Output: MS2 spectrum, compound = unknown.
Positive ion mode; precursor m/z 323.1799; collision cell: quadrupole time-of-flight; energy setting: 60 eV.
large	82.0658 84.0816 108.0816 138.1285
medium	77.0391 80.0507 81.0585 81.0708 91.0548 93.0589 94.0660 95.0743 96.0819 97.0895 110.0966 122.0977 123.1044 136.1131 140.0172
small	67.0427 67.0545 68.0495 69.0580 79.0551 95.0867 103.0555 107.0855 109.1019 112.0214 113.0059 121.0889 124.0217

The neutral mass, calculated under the [M+H]+ assumption, is 323.1799 - 1.0073 = 322.1726 Da.
Accurate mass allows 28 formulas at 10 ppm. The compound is C17H26N2O2S (+3.5 ppm, 6 rings plus double bonds).
With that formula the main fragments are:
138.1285 C9H16N+, loss of C8H11NO2S
110.0966 C7H12N+, loss of C10H15NO2S
108.0816 C7H10N+, loss of C10H17NO2S
84.0816 C5H10N+, loss of C12H17NO2S; tetrahydropyridinium (piperidine type)
82.0658 C5H8N+, loss of C12H19NO2S
Confirmed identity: N-[2-(ethanesulfonyl)phenyl]-1-(2-methylprop-2-en-1-yl)piperidin-4-amine, C17H26N2O2S, C1(Nc2ccccc2S(=O)(=O)CC)CCN(CC(=C)C)CC1
